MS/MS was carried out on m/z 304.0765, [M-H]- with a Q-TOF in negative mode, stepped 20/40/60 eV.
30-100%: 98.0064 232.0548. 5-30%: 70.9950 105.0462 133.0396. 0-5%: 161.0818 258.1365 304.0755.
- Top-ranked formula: C14H15N3O3S
- Assigned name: 3-[1-(4-methyl-1,3-thiazol-5-yl)-N-[(pyridin-3-yl)methyl]formamido]propanoic acid
- Identify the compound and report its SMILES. Cc1ncsc1C(=O)N(CCC(=O)O)Cc1cccnc1
